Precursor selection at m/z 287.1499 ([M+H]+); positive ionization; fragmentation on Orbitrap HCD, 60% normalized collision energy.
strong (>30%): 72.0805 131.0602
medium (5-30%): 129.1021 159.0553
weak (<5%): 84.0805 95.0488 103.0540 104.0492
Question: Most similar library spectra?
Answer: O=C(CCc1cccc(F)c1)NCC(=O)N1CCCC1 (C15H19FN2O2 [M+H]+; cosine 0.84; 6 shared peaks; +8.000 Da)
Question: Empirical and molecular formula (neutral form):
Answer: C15H18N4O2
Question: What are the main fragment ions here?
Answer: 159.0553 C9H7N2O+, 131.0602 C8H7N2+, 72.0805 C4H10N+
Question: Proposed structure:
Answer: O=C(Cc1ccc2[nH]ncc2c1)NCC(=O)N1CCCC1
